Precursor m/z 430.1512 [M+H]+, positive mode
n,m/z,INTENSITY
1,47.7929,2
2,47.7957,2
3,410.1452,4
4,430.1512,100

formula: C18H22F3N5O2S
precursor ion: C18H23F3N5O2S+
fragments: 410.1452 C18H22F2N5O2S+
smiles: CC(C)n1cnc(S(=O)(=O)N2CCC3CN(c4ccc(C(F)(F)F)cn4)CC32)c1
instrument: Orbitrap ID-X
collision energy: 20% (normalized)
